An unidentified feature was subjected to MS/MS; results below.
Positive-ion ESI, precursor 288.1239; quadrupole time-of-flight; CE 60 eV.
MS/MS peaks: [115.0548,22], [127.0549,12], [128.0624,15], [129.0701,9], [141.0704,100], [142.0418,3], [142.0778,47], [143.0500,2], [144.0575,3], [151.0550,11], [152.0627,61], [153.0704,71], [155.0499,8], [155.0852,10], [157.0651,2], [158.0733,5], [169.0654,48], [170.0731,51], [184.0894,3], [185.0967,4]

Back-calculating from [M+H]+, 288.1239 - 1.0073 yields a neutral mass of 287.1166 Da.
With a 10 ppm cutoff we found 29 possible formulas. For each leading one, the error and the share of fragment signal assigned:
C16H17NO4 +3.0 ppm, 98%
C14H14FN5O -5.6 ppm, 98%
C16H18ClN3 -8.0 ppm, 86%
C9H14FN7O3 +8.4 ppm, 94%
Equal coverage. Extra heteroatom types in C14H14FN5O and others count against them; C16H17NO4 stands (+3.0 ppm, RDBE 9).
Sub-formulas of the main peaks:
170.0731 C12H10O+, loss of C4H8NO3
169.0654 C12H9O+, loss of C4H9NO3
153.0704 C12H9+, loss of C4H9NO4
152.0627 C12H8+, loss of C4H10NO4
141.0704 C11H9+, loss of C5H9NO4
Assign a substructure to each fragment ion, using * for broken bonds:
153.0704 *c1ccc2cc(C(*)C)ccc2c1
152.0627 *c1ccc2cc(C(*)C)ccc2c1
Verdict: COc1ccc2cc(C(C)C(=O)NCC(=O)O)ccc2c1 (formula C16H17NO4).
